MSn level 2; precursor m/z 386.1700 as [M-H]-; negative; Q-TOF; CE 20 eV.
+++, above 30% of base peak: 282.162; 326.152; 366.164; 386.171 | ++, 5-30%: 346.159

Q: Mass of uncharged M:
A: 387.1770
Q: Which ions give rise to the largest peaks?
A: 366.164 C18H22F2N3O3-, 346.159 C18H21FN3O3-, 326.152 C18H20N3O3-
Q: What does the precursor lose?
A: FH (hydrogen fluoride) to 366.164
Q: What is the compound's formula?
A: C18H24F3N3O3
Q: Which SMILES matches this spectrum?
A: Cc1nn(CC(F)(F)F)c(C)c1C(C)C(=O)NC1CC2CC(C(=O)O)CC21
